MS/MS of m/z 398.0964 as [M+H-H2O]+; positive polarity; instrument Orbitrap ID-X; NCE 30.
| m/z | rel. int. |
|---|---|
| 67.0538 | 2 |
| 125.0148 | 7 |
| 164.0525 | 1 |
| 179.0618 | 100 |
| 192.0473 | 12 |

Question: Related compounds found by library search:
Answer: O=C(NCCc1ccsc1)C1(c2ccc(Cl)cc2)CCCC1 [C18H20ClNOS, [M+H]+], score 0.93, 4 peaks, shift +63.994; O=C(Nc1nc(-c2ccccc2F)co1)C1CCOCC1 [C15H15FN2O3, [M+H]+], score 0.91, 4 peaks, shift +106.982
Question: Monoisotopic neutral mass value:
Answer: 415.1009
Question: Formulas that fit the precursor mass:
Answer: C15H27ClNO6PS (+2.8 ppm), C22H22ClNO3S (-2.9 ppm), C13H24ClFN5O3PS (-3.2 ppm), C13H20F6NO5P (+3.3 ppm), C9H21ClF3N7O4S (-4.7 ppm); 105 CHNOPSFCl formulas within 5 ppm
Question: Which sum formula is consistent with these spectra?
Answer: C22H22ClNO3S
Question: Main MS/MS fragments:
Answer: 192.0473 C10H10NOS+, 179.0618 C11H12Cl+, 125.0148 C7H6Cl+
Question: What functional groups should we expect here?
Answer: amide; alcohol; benzene ring; furan; thiophene; aryl chloride
Question: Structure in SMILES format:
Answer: c1(C(O)(CNC(=O)C2(c3ccc(Cl)cc3)CCCC2)c2ccsc2)ccco1
